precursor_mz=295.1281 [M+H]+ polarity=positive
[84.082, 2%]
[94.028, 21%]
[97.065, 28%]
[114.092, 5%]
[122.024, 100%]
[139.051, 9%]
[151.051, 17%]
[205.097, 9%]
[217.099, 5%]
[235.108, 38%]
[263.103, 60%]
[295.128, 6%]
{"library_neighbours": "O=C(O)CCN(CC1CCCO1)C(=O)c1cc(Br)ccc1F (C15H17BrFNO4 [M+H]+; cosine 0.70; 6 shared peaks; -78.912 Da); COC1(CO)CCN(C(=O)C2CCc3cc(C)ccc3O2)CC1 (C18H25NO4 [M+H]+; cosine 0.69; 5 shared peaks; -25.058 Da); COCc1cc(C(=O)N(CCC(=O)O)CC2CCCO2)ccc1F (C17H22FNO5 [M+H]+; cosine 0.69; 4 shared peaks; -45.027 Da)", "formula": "C14H18N2O5", "smiles": "COC(=O)C1(CNC(=O)c2cccnc2O)CCOCC1", "instrument": "Bruker timsTOF Pro 2", "collision_energy": "stepped 20/40/60 eV", "ccs": "165.5"}
